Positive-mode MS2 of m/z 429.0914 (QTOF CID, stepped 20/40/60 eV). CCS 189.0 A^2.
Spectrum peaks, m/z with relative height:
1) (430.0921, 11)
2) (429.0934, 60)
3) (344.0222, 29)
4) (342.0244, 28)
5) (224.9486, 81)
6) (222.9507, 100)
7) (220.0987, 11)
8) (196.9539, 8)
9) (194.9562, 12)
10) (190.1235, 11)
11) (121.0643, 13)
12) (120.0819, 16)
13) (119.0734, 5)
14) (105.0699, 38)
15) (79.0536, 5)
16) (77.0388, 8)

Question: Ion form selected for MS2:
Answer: [M+H]+
Question: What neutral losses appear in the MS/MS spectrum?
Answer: C4H9NO (morpholine) to 342.0244
Question: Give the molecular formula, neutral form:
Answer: C20H21BrN4O2
Question: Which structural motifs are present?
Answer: amide; tertiary amine; benzene ring; morpholine; imidazole; aryl bromide
Question: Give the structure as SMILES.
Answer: O=C(NCc1cccc(CN2CCOCC2)c1)c1cc(Br)cc2[nH]cnc12
